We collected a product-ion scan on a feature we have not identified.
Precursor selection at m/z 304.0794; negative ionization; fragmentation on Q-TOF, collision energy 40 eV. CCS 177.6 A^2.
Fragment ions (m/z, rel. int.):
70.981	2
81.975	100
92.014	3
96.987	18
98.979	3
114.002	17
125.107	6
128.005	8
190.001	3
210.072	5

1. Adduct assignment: [M-H]-
2. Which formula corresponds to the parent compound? C11H19N3O3S2
3. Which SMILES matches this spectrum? COc1cc(S(=O)(=O)NC2CCCC2N(C)C)sn1
4. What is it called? N-[(1S,2S)-2-(dimethylamino)cyclopentyl]-3-methoxy-1,2-thiazole-5-sulfonamide
